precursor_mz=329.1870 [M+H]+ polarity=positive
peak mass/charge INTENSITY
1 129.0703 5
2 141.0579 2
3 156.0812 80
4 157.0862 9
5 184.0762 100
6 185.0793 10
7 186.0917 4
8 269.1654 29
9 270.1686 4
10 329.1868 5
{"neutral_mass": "328.1787", "candidate_formulas": "C19H24N2O3 (+3.1 ppm), C13H26F2N2O5 (-3.8 ppm), C10H29N6O2PS (-4.0 ppm), C13H25N6O2P (+6.3 ppm), C14H30F2N2S2 (-6.5 ppm); 38 CHNOPSFCl formulas within 10 ppm", "formula": "C19H24N2O3", "smiles": "COC(=O)C(CC(C)C)NC(=O)c1cc2cc(C)ccc2nc1C", "instrument": "Bruker timsTOF Pro 2", "collision_energy": "40 eV", "ccs": "187.2"}
